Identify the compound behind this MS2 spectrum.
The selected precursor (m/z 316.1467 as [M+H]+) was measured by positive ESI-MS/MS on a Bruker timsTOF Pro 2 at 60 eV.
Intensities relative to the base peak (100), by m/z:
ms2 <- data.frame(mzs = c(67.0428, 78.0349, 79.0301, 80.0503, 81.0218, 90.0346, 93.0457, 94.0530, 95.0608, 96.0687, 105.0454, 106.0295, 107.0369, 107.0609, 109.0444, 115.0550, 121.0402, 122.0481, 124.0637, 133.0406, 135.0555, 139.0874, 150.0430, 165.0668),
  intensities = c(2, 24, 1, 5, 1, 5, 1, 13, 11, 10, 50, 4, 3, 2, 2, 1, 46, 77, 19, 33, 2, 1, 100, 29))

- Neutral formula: C17H18FN3O2
- Structure, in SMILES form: C1C(NC(=O)Nc2ccc(OC)nc2C)C1c1cccc(F)c1
